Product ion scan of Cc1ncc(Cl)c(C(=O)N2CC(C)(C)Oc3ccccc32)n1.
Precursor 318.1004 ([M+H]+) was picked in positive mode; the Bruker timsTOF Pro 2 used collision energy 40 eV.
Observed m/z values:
+++ (over 30%): 127.006, 120.045, 163.100, 300.090, 246.044
++ (5 to 30%): 99.995, 190.087, 258.044, 148.076, 108.045, 162.092, 171.070, 129.021, 264.114, 259.052
+ (up to 5%): 260.064, 285.066
Collision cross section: 167.9
